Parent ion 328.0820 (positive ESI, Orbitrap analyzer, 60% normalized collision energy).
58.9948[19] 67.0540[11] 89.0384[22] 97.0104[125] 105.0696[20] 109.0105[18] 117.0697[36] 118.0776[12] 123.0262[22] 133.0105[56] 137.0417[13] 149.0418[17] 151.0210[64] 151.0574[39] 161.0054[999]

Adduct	[M+H]+
Neutral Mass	327.0752
Formula	C18H17NOS2
Precursor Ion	C18H18NOS2+
Rdbe	11
Smiles	O=C(c1cc2ccccc2s1)N1CCC(c2ccsc2)CC1
